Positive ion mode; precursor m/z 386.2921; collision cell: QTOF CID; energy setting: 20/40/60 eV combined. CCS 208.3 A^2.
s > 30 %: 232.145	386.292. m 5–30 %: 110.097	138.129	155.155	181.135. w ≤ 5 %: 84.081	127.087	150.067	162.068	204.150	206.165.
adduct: [M+H]+
neutral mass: 385.2842
precursor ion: C22H36N5O+
fragments: 232.145 C13H18N3O+, 155.155 C9H19N2+, 138.129 C9H16N+
diagnostic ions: 84.081 = tetrahydropyridinium (piperidine type)
formula: C22H35N5O
rdbe: 8
groups: tertiary amine; urea; pyridine; piperidine
name: 1-(1-cyclobutylpiperidin-4-yl)-3-[5-methyl-6-(2-methylpiperidin-1-yl)pyridin-3-yl]urea
smiles: Cc1cc(NC(=O)NC2CCN(C3CCC3)CC2)cnc1N1CCCCC1C
